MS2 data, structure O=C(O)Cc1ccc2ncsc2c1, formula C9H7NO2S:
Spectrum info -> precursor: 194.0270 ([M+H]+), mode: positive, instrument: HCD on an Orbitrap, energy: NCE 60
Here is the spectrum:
<mz>90.046 104.049 116.049 117.057 121.010 122.018 148.021 149.029 150.037 176.016 194.027</mz>
<intensity>5 3 3 3 12 5 66 100 2 4 3</intensity>
